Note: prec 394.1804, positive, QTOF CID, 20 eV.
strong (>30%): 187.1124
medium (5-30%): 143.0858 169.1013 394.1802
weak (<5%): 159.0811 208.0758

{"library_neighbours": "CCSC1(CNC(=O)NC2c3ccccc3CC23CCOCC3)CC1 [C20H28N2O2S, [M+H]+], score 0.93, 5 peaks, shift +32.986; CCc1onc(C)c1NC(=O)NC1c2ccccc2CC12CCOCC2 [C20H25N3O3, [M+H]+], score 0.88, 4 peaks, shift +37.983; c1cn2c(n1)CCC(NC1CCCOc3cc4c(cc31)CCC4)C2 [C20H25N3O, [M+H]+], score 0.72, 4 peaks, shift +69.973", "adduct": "[M+H]+", "candidate_formulas": "C19H27N3O4S (+2.3 ppm), C17H29F2N3OS2 (+2.8 ppm), C22H23F4NO (+3.9 ppm); 91 CHNOPSFCl formulas within 10 ppm", "formula": "C19H27N3O4S", "precursor_ion": "C19H28N3O4S+", "smiles": "NS(=O)(=O)N1CCC(C(=O)NC2c3ccccc3CC23CCOCC3)CC1"}
